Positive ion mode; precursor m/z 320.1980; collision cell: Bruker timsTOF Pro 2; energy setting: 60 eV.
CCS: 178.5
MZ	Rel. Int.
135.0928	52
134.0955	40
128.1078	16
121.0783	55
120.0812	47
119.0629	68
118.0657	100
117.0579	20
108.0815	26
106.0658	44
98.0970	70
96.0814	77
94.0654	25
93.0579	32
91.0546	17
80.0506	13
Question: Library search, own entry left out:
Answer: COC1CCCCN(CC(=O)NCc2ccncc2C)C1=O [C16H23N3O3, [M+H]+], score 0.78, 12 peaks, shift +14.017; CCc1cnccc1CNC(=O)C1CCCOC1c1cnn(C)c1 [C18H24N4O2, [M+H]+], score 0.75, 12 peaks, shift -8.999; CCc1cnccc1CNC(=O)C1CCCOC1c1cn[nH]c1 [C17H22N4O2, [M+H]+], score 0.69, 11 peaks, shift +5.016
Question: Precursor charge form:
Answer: [M+H]+
Question: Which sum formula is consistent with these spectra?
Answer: C17H25N3O3
Question: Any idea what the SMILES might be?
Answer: CCc1cnccc1CNC(=O)CN1CCCCC(OC)C1=O
